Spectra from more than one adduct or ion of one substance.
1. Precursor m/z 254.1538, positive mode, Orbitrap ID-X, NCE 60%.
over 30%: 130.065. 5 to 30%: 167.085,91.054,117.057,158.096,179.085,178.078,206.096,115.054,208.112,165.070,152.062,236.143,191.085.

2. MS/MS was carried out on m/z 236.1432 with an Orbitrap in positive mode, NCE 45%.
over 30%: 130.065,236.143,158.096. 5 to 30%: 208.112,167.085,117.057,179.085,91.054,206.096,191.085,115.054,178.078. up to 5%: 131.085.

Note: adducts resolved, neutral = 253.1465 from 254.1538 as [M+H]+, 253.1465 from 236.1432 as [M+H-H2O]+.
1. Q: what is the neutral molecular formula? C17H19NO
2. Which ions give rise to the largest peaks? from the [M+H-H2O]+ precursor, 208.112 C15H14N+; 167.085 C13H11+; 158.096 C11H12N+; 130.065 C9H8N+; 117.057 C8H7N+
3. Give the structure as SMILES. OC(c1ccccc1)(c1ccccc1)C1CCCN1
